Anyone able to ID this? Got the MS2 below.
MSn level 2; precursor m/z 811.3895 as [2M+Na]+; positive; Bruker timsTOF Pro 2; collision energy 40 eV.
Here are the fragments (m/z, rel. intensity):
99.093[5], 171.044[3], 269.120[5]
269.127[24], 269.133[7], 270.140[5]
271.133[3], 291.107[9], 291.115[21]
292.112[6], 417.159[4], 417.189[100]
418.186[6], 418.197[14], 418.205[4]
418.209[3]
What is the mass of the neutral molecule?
394.2005
What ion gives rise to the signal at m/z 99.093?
C5H11N2+
Top-ranked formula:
C22H26N4O3
functional_groups:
amide, phenol, tertiary amine, benzene ring, piperazine
Compound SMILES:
CC(C)(C)c1nc(CN2CCN(C(=O)c3cc4ccccc4cc3O)CC2)no1
